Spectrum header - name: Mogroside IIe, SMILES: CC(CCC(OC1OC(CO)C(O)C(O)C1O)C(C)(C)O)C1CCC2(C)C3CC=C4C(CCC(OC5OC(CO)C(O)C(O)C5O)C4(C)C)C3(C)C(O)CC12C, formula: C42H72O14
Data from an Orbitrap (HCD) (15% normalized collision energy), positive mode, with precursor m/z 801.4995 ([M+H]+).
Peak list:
85.0285  22
145.0495  32
423.3642  66
441.3741  100
459.3864  44
